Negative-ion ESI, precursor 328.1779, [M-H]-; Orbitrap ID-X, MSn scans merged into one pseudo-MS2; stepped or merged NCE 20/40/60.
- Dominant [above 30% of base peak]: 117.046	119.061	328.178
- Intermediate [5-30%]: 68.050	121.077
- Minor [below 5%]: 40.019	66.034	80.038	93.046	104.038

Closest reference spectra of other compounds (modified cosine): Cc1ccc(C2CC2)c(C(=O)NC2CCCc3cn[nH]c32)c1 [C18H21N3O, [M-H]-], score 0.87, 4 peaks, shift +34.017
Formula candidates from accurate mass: C17H23N5O2 (0.0 ppm), C17H31NOS2 (+1.4 ppm), C9H27N7O4S (+2.0 ppm), C12H24ClN9 (+2.6 ppm); 13 CHNOPSFCl formulas within 5 ppm
Elemental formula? C17H23N5O2
Molecular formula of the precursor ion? C17H22N5O2-
Molecular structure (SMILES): Cn1nc(C2CCCOC2)cc1NC(=O)c1cnc2n1CCCC2
